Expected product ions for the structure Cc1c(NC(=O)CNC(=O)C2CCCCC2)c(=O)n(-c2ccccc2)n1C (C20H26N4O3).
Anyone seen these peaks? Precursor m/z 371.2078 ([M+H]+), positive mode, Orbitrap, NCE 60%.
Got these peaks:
55.0540[269], 56.0493[999], 83.0601[169], 83.0853[683], 85.0757[77], 94.0649[139], 95.0853[32], 104.0492[55], 111.0552[33], 111.0802[54], 112.1119[58], 145.0759[30], 146.0599[62], 147.0914[26], 159.0915[141], 187.0866[87], 189.0895[32], 202.0978[25], 204.1132[222], 214.0976[751]
